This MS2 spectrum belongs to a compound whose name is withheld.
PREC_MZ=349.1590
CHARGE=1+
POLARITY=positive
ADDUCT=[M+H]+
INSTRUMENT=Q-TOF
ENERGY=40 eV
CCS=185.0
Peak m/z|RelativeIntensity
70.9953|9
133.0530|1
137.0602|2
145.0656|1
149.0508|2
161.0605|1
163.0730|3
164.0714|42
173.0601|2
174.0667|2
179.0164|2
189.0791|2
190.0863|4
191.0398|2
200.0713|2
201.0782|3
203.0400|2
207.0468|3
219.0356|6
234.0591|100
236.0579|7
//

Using [M+H]+, the arithmetic 349.1590 - 1.0073 gives 348.1517 Da for M.
Against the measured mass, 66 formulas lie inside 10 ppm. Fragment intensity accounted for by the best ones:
C15H25FN2O4S -0.5 ppm, 89%
C11H24N8OS2 +0.8 ppm, 92%
C13H19F3N6O2 -1.2 ppm, 88%
C18H24N2O3S +2.8 ppm, 97%
C13H25ClN6OS +5.2 ppm, 95%
The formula C18H24N2O3S best accounts for the observed fragments, at +2.8 ppm and RDBE 8.
Sub-formulas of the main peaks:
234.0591 C12H12NO2S+, loss of C6H13NO
219.0356 C11H9NO2S+, loss of C7H16NO
Observed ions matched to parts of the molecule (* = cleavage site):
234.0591 *Cc1csc(-c2ccc(OC)cc2OC)n1
219.0356 *c1csc(-c2ccc(OC)cc2OC)n1
Correct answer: COc1ccc(-c2nc(CN3CC(C)OCC3C)cs2)c(OC)c1 with formula C18H24N2O3S
